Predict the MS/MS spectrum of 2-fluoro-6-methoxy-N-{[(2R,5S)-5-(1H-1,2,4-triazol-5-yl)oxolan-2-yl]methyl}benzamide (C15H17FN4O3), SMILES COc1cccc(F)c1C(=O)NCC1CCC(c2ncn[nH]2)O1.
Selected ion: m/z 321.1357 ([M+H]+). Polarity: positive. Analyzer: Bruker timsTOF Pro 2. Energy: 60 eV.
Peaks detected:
153.0354	999	C8H6FO2+
138.0119	631
125.0403	42	C7H6FO+
123.0249	56	C7H4FO+
110.0171	751
108.0565	23
97.0460	96	C6H6F+
95.0305	232	C6H4F+
82.0224	50	C5H3F+
77.0400	72
75.0240	84
74.0162	22
Collision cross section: 171.9
